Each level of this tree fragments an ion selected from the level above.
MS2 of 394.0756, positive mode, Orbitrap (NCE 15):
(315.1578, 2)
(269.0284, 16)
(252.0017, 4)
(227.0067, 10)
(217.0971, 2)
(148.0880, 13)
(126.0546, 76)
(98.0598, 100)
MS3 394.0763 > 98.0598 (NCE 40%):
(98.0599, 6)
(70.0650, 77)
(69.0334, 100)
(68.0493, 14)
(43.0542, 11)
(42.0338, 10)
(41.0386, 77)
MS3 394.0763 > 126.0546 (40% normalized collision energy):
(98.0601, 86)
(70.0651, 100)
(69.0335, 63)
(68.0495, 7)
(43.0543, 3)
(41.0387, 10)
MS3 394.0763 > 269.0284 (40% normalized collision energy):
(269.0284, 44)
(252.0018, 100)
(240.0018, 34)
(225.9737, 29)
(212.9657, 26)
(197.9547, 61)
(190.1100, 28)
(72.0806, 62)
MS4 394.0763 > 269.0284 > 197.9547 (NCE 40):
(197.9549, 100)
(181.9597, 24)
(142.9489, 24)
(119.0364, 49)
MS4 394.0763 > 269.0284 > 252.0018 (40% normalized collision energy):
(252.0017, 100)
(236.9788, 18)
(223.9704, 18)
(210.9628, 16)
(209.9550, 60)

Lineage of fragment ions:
C17H21BrN3O3+ -(C12H13BrN2O2)-> C5H8NO+
C17H21BrN3O3+ -(C11H13BrN2O)-> C6H8NO2+
C17H21BrN3O3+ -(C6H7NO2)-> C11H14BrN2O+ -(H3N)-> C11H11BrNO+
1. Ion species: [M+H]+
2. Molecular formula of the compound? C17H20BrN3O3
3. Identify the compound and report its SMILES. CC(C)C(Oc1ccc(Br)cc1)c1noc(CN2CCCC2=O)n1
